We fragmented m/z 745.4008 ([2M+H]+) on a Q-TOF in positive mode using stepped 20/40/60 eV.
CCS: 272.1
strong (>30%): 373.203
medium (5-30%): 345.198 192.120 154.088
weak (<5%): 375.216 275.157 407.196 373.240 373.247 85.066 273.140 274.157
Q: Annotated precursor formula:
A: C40H51F2N8O4+
Q: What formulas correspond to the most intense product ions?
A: 373.203 C20H26FN4O2+
Q: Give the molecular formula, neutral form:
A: C20H25FN4O2
Q: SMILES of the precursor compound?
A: CC1(Cn2cc(C(=O)N3CCC(Cc4ccc(F)cc4)CC3)nn2)COC1
